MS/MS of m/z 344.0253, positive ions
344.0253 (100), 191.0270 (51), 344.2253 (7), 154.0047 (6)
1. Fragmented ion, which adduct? [M+H]+
2. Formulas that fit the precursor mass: C16H10ClN3O2S (-0.6 ppm), C8H12Cl2FN7OS (-1.4 ppm), C13H11ClFN3O3S (-3.9 ppm); 52 CHNOPSFCl formulas within 5 ppm
3. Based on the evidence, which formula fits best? C16H10ClN3O2S
4. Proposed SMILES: Cc1ccc2c(c1)sc1nc(=O)n(-c3ccc(Cl)cc3)c(=O)n12
5. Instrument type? Orbitrap ID-X
6. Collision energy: NCE 20%
